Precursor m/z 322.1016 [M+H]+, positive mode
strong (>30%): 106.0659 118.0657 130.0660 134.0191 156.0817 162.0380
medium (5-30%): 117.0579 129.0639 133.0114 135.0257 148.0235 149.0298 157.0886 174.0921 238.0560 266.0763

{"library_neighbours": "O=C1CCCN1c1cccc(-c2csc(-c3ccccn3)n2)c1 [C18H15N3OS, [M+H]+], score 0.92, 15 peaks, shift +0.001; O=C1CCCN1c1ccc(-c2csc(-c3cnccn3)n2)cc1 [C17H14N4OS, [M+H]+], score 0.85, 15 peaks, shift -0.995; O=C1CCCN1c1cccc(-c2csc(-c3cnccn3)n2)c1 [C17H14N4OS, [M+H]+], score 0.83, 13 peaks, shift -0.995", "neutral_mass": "321.0936", "candidate_formulas": "C18H15N3OS (+2.3 ppm), C9H19Cl2F2N5O (+2.7 ppm), C7H21ClFN7S2 (-9.1 ppm); 62 CHNOPSFCl formulas within 10 ppm", "formula": "C18H15N3OS", "fragments": "266.0763 C15H12N3S+, 162.0380 C9H8NS+, 130.0660 C9H8N+, 118.0657 C8H8N+, 106.0659 C7H8N+", "smiles": "c1(-c2cccc(N3CCCC3=O)c2)csc(-c2cccnc2)n1", "instrument": "Bruker timsTOF Pro 2", "collision_energy": "60 eV", "ccs": "174.0"}
